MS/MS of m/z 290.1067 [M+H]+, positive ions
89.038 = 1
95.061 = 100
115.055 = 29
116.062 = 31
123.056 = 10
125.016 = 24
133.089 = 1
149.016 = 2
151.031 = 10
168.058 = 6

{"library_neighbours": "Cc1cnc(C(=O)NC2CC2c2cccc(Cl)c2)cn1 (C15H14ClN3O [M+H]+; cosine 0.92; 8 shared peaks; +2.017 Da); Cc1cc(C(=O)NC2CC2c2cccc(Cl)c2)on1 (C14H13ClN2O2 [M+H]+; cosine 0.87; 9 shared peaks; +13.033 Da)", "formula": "C15H16ClN3O", "fragments": "116.062 C9H8+, 115.055 C9H7+, 95.061 C5H7N2+", "smiles": "Cn1cc(CC(=O)NC2CC2c2cccc(Cl)c2)cn1", "instrument": "Bruker timsTOF Pro 2", "collision_energy": "40 eV", "ccs": "178.8"}
